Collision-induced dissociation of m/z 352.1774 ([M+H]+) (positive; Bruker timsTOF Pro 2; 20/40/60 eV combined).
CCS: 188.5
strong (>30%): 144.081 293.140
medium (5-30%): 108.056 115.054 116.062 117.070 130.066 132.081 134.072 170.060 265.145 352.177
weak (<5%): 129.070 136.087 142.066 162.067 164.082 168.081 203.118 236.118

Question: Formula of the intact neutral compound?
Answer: C19H21N5O2
Question: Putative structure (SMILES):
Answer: CNC(=O)C1Cc2ccccc2CN1Cc1cc(-c2cnn(C)c2)no1
